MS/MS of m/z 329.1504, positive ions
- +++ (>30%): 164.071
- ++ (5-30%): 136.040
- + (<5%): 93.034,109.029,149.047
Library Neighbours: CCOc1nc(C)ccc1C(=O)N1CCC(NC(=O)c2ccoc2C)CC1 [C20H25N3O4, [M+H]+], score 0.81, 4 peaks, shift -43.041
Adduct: [M+H]+
Neutral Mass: 328.1423
Formula: C18H20N2O4
Fragments: 164.071 C9H10NO2+; 136.040 C7H6NO2+
Smiles: COc1ccc(C)cc1NC(=O)CNc1cccc2c1OCCO2
Instrument: Bruker timsTOF Pro 2
Collision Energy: 40 eV
Ccs: 181.8
